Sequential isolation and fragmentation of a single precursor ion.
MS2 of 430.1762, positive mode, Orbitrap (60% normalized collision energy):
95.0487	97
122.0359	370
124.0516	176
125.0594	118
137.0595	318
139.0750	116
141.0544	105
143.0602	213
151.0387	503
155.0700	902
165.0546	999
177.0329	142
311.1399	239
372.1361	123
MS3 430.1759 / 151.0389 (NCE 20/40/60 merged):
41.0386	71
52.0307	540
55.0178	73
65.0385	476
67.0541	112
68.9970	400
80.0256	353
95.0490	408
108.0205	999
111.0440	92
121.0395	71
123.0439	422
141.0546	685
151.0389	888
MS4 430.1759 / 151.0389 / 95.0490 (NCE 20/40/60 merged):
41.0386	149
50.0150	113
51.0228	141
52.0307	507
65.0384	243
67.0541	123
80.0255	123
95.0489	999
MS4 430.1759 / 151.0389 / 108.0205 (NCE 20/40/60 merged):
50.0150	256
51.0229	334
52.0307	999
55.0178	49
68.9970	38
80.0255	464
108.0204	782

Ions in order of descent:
C25H24N3O4+, minus C17H17N3O gives C8H7O3+, minus C2O2 gives C6H7O+
C25H24N3O4+, minus C17H17N3O gives C8H7O3+, minus C2H3O gives C6H4O2+
adduct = [M+H]+
formula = C25H23N3O4
smiles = COc1cc(OC)cc(C(=O)Nc2ccc(-n3c(C)nc4ccccc4c3=O)cc2C)c1
